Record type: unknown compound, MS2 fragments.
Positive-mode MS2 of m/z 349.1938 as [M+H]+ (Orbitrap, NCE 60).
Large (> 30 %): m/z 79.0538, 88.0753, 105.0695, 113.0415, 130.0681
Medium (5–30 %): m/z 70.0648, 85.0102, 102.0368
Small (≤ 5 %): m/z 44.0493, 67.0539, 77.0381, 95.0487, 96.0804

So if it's [M+H]+, the molecule itself is 349.1938 - 1.0073 = 348.1865 Da.
How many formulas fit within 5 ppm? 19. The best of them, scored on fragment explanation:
C14H29ClN6S +0.7 ppm, 85%
C19H28N2O2S -1.8 ppm, 100%
C12H25FN8OS +2.6 ppm, 100%
C12H28N8S2 -3.8 ppm, 85%
Parsimony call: C19H28N2O2S (-1.8 ppm, RDBE 7) beats C12H25FN8OS, which covers the fragments equally but needs more heteroatom kinds.
Subformula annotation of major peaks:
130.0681 C6H12NS+, loss of C13H17NO2
113.0415 C6H9S+, loss of C13H20N2O2
105.0695 C8H9+, loss of C11H20N2O2S
96.0804 C6H10N+, loss of C13H19NO2S
88.0753 C4H10NO+, loss of C15H19NOS
85.0102 C4H5S+, loss of C15H24N2O2
79.0538 C6H7+, loss of C13H22N2O2S
70.0648 C4H8N+, loss of C15H21NO2S
These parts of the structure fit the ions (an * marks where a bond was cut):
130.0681 *NCC1(*)CCSCC1
113.0415 *CC1(*)CCSCC1
105.0695 *Cc1cccc(C)c1
88.0753 *N1CCOCC1
Answer: C19H28N2O2S, Cc1cccc(CC(=O)NCC2(N3CCOCC3)CCSCC2)c1
